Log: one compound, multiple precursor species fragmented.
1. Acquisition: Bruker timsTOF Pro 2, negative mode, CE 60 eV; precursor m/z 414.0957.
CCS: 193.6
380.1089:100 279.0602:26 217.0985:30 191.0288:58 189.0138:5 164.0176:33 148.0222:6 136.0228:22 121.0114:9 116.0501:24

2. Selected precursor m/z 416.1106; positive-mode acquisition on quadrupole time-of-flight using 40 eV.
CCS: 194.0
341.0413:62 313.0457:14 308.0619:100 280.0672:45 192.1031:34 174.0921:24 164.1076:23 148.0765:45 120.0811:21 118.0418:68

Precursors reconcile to 415.1030 from 414.0957 as [M-H]-, 415.1033 from 416.1106 as [M+H]+.
FORMULA	C20H21N3O3S2
FRAGMENTS	from the [M+H]+ precursor, 341.0413 C17H13N2O2S2+; 192.1031 C11H14NO2+; 174.0921 C11H12NO+; 164.1076 C10H14NO+; 148.0765 C9H10NO+
SMILES	O=C(NCCCO)c1ccc(CSc2nc3sc4c(c3c(=O)[nH]2)CCC4)cc1
